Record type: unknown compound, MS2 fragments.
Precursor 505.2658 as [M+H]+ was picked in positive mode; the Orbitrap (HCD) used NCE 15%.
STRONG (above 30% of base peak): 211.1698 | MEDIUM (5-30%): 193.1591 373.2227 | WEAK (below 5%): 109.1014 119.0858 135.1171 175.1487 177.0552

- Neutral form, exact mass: 504.2571
- Formula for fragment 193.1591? C13H21O+
- Which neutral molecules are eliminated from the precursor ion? C5H8O4 (an anhydropentose) to 373.2227
- What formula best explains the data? C24H40O11
- Based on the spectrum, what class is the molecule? Lipids and lipid-like molecules > Fatty Acyls > Fatty acyl glycosides
- Connectivity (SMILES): CC1=CC(=O)CC(C)(C)C1CCC(C)OC1OC(COC2OCC(O)C(O)C2O)C(O)C(O)C1O
